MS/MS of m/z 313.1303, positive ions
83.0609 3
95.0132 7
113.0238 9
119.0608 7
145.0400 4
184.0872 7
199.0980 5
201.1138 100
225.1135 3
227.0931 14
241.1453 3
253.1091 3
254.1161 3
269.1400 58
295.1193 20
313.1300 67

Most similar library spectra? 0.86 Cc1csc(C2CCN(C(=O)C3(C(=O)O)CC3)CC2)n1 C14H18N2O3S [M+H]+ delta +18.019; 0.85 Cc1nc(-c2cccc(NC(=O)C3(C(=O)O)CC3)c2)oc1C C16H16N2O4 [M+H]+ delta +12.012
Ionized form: [M+H]+
What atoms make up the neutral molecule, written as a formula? C16H16N4O3
Loss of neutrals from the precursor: H2O (water) to 295.1193, CO2 (carbon dioxide) to 269.1400
DBE: 11
Which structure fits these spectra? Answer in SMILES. c1ccc(-c2nc(C3CC3)n[nH]2)cc1NC(=O)C1(C(=O)O)CC1
Instrument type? Bruker timsTOF Pro 2
Collision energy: stepped 20/40/60 eV
Collision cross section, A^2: 181.5
